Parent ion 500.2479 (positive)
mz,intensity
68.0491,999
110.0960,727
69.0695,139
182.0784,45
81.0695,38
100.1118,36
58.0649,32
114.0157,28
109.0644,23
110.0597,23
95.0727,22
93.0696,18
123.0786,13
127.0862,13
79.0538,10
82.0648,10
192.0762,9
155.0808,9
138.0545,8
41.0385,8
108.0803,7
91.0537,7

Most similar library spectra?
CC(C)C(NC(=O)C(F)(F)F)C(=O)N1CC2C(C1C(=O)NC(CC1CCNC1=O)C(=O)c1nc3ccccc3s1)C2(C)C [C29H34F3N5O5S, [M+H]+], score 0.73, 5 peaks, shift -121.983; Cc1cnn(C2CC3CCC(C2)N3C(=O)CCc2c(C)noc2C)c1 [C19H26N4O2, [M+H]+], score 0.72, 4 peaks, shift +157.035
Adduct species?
[M+H]+
What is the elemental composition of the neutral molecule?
C23H32F3N5O4
Which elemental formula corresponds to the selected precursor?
C23H33F3N5O4+
Peak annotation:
182.0784 C7H11F3NO+; 110.0960 C7H12N+; 81.0695 C6H9+; 69.0695 C5H9+; 68.0491 C4H6N+
Number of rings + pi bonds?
9
Tentative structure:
CC(C)(C)C(NC(=O)C(F)(F)F)C(=O)N1CC2C(C1C(=O)NC(C#N)CC1CCNC1=O)C2(C)C
Name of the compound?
Nirmatrelvir
Which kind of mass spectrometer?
Orbitrap ID-X
Collision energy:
NCE 60
